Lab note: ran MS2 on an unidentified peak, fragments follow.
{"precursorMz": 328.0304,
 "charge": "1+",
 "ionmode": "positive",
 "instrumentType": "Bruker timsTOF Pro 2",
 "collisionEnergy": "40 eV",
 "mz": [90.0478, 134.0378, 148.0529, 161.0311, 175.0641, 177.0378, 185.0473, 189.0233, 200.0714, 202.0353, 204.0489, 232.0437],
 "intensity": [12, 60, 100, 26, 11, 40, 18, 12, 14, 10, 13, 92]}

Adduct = [M+H]+
Formula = C13H13NO5S2
Smiles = c1(C(=O)OC)ccc(S(=O)(=O)Nc2ccsc2)cc1OC
Name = methyl 2-methoxy-4-[(thiophen-3-yl)sulfamoyl]benzoate
